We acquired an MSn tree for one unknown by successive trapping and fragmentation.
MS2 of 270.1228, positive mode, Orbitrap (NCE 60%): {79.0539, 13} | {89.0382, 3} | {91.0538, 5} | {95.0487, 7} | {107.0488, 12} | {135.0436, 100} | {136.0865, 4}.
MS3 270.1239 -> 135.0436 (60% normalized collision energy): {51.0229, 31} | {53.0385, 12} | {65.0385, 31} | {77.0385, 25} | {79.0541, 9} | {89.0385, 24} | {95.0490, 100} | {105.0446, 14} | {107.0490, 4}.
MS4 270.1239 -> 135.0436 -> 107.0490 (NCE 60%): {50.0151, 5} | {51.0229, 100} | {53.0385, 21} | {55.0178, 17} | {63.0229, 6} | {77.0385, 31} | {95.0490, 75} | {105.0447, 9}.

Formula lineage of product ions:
C15H16N3O2+ -(C7H9N3)-> C8H7O2+ -(CO)-> C7H7O+
Which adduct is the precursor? [M+H]+
Provide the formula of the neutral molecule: C15H15N3O2
Molecular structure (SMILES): O=C(O)c1cccc(CNc2ncnc3c2CCC3)c1
